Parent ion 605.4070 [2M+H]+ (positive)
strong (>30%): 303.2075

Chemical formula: C18H26N2O2
Major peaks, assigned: 303.2075 C18H27N2O2+
Rings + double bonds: 7
Instrument: Bruker timsTOF Pro 2
Which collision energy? 20 eV
CCS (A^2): 257.7
